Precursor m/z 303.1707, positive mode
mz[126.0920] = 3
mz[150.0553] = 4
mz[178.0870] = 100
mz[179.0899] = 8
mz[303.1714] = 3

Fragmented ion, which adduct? [M+H]+
Which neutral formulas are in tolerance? C10H22N8OS (-1.0 ppm), C17H22N2O3 (+1.3 ppm), C11H24F2N2O5 (-6.3 ppm), C17H22F4 (-7.7 ppm), C15H21F3N2O (+9.4 ppm); 21 CHNOPSFCl formulas within 10 ppm
Composition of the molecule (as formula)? C17H22N2O3
Fragment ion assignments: 178.0870 C10H12NO2+; 150.0553 C8H8NO2+
Structure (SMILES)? CCOC(=O)C(Cc1ccncc1)NC(=O)C1CC=CCC1
Instrument: Bruker timsTOF Pro 2
Energy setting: 20 eV
CCS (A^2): 178.3
